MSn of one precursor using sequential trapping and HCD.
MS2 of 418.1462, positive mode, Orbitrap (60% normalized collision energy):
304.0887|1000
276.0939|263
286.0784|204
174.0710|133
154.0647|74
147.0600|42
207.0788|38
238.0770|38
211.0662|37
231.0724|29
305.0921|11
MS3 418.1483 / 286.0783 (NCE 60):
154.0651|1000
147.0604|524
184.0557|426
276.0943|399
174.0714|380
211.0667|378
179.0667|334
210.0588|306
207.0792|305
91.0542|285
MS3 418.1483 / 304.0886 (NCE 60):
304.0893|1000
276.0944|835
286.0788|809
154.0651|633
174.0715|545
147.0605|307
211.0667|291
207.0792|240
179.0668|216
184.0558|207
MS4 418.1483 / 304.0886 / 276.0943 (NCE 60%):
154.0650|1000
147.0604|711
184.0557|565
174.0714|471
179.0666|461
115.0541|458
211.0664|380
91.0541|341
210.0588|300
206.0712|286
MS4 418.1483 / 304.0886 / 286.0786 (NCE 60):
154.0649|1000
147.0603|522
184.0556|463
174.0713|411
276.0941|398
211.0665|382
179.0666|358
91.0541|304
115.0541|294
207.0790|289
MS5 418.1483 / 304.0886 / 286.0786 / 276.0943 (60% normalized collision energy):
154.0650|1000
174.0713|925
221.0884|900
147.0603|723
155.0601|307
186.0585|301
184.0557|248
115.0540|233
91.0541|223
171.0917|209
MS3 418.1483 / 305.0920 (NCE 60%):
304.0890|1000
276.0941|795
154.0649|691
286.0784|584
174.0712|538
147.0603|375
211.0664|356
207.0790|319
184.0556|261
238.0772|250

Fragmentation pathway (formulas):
C23H18F2N5O+, minus C8H8N2 gives C15H10F2N3O+
1. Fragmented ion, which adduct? [M+H]+
2. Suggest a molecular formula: C23H17F2N5O
3. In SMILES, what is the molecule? Cc1ccc(-c2cc(C(F)F)n3ncc(C(=O)n4c(C)nc5ccccc54)c3n2)cc1
